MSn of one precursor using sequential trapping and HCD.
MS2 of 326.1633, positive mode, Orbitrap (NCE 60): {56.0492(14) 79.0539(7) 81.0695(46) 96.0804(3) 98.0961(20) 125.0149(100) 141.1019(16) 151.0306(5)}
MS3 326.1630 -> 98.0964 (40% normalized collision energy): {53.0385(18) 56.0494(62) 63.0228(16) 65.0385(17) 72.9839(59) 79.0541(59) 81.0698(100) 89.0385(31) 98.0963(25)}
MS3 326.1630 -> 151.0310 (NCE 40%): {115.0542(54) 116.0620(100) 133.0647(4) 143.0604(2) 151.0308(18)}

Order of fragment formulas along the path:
C16H25ClN3O2+ -(C10H13ClN2O2)-> C6H12N+
C16H25ClN3O2+ -(C7H17N3O2)-> C9H8Cl+
1. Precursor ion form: [M+H]+
2. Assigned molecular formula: C16H24ClN3O2
3. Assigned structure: NC1CCCC1CNC(=O)NCC(CO)c1ccc(Cl)cc1
